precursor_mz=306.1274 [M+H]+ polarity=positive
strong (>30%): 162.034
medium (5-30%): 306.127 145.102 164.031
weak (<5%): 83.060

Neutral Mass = 305.1198
Formula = C15H19N3O2S
Rdbe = 8
Smiles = Cn1cc(S(=O)(=O)NC2CC(C)(C)c3ccccc32)cn1
Instrument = Bruker timsTOF Pro 2
Collision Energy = 20 eV
Ccs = 171.2
